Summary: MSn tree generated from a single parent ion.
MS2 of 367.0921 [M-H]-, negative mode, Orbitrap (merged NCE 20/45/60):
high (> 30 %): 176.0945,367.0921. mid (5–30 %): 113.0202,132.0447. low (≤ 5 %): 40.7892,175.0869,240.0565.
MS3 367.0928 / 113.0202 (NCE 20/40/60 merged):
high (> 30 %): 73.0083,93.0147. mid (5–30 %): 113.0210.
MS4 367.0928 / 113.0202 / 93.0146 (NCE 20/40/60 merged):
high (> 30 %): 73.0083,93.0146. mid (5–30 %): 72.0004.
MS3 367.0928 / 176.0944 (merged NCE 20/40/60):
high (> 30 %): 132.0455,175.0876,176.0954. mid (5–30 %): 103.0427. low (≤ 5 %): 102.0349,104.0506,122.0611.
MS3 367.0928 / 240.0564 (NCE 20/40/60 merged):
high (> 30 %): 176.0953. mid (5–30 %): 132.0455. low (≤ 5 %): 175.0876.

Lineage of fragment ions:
C17H17F2N2O3S-, minus C11H14N2O3S gives C6H3F2-, minus FH gives C6H2F-
C17H17F2N2O3S-, minus C7H5F2O2S gives C10H12N2O-
C17H17F2N2O3S-, minus C7H5F2 gives C10H12N2O3S-
- Which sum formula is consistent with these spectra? C17H18F2N2O3S
- Report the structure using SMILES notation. CN(C)C(=O)Cc1ccc(NS(=O)(=O)Cc2cc(F)cc(F)c2)cc1
